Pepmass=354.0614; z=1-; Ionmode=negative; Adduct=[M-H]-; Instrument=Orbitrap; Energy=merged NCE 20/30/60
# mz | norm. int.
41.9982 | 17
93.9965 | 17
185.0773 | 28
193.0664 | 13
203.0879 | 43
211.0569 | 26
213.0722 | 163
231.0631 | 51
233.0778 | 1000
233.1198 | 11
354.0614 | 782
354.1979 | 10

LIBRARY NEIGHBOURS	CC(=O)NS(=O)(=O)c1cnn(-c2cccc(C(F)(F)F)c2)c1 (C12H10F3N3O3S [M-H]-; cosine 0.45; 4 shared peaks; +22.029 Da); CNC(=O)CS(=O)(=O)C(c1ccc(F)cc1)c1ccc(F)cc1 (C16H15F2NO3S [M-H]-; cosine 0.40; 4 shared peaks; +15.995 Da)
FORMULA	C16H15F2NO4S
RDBE	9
SMILES	N(C(=O)C(C)c1ccc(-c2ccc(O)c(F)c2)c(F)c1)S(C)(=O)=O
